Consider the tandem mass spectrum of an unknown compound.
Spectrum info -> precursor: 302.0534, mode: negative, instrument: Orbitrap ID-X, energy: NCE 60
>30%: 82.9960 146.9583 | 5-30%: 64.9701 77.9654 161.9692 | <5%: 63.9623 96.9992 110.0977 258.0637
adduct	[M-H]-
formula	C12H17NO4S2
smiles	CC(C)C1(C(=O)O)CCN(S(=O)(=O)c2cccs2)C1
